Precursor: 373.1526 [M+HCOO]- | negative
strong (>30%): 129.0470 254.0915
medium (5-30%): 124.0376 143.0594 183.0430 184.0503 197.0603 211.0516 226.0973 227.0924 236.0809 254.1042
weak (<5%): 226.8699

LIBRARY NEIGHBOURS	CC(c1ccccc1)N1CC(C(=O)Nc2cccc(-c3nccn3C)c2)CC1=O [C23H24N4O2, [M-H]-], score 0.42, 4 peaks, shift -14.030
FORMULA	C17H20N4O3
RDBE	10
SMILES	c1cnc2ccncc2c1C(=O)N1CCCC(O)(CC(=O)NC)C1
INSTRUMENT	Bruker timsTOF Pro 2
COLLISION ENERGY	40 eV
CCS	184.0
